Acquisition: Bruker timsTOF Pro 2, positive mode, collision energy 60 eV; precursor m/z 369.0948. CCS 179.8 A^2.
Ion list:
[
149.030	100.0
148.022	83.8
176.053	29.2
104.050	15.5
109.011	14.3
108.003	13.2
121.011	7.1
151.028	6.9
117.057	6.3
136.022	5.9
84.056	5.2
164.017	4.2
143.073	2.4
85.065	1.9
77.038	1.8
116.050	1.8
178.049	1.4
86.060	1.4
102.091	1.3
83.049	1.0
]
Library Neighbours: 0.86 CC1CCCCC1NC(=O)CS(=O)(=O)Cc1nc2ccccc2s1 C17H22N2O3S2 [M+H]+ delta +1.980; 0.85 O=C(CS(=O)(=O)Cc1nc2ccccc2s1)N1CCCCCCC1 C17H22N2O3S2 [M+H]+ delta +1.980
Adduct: [M+H]+
Formula: C16H20N2O4S2
Groups: amide, sulfone, benzene ring, thiazole
Smiles: CC(C(=O)NCC1CCCO1)S(=O)(=O)Cc1nc2ccccc2s1
Name: 2-[(1,3-benzothiazol-2-yl)methanesulfonyl]-N-[(oxolan-2-yl)methyl]propanamide
